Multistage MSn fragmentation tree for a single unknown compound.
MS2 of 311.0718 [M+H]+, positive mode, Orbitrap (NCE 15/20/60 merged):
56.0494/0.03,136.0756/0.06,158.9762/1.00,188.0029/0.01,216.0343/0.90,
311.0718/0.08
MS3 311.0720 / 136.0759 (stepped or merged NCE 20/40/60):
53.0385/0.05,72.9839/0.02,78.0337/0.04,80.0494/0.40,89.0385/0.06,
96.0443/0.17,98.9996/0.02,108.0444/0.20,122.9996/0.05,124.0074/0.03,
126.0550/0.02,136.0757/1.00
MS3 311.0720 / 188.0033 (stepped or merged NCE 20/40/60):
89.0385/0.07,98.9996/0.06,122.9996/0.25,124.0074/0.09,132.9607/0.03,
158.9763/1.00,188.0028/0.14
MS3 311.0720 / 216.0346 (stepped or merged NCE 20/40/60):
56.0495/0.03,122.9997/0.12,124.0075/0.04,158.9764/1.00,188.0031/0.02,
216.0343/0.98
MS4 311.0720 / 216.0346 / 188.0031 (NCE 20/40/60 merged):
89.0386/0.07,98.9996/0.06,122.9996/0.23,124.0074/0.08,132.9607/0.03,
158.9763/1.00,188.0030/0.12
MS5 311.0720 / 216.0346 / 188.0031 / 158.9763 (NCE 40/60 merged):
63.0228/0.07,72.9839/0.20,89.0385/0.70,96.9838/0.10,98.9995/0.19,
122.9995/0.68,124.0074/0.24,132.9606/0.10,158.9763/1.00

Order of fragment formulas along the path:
C15H17Cl2N2O+, minus C7H7Cl2N gives C8H10NO+
C15H17Cl2N2O+, minus C7H9NO gives C8H8Cl2N+
C15H17Cl2N2O+, minus C5H5NO gives C10H12Cl2N+, minus C2H4 gives C8H8Cl2N+, minus CH3N gives C7H5Cl2+
FORMULA: C15H16Cl2N2O
SMILES: Clc1cccc(CNCCCOc2ccccn2)c1Cl
